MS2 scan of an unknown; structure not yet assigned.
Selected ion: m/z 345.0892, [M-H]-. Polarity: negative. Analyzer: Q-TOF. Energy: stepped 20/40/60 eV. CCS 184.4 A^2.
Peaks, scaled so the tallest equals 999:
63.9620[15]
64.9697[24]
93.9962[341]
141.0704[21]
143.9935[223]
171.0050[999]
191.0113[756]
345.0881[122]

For [M-H]- the neutral molecule weighs 345.0892 + 1.0073 = 346.0965.
Mass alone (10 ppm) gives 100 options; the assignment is C15H17F3N2O2S, error +0.6 ppm, RDBE 7.
Here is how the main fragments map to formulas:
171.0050 C3H5F2N2O2S-, loss of C12H11F
143.9935 C2H4F2NO2S-, loss of C13H12FN
93.9962 CH4NO2S-, loss of C14H12F3N
These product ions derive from CN(CCc1cccc2ccccc12)S(=O)(=O)NCC(F)(F)F, molecular formula C15H17F3N2O2S.
